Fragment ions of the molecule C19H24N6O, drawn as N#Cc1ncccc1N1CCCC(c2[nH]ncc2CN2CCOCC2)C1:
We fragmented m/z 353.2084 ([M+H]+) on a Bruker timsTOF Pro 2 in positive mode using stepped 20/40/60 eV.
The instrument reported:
88.0764 (5);
94.0660 (4);
121.0771 (12);
147.0924 (16);
170.0728 (5);
184.0874 (4);
195.0799 (5);
221.0827 (4);
222.1037 (5);
249.1138 (6);
266.1409 (100);
353.2088 (49)
CCS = 182.8
